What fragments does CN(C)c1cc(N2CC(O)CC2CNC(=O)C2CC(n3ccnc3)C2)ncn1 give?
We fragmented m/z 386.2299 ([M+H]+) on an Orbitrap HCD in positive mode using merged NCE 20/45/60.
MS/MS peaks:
[95.0604 = 0.03 C5H7N2+; 139.0978 = 0.04 C6H11N4+; 151.0979 = 0.04 C7H11N4+; 163.0980 = 0.06 C8H11N4+; 177.1137 = 0.03 C9H13N4+; 181.1085 = 0.04 C8H13N4O+; 189.1137 = 0.02 C10H13N4+; 203.1292 = 0.15 C11H15N4+; 207.1241 = 0.03 C10H15N4O+; 221.1398 = 1.00 C11H17N4O+; 248.1506 = 0.03 C12H18N5O+; 264.1455 = 0.05 C12H18N5O2+; 318.1925 = 0.03 C16H24N5O2+; 386.2294 = 0.27 C19H28N7O2+]
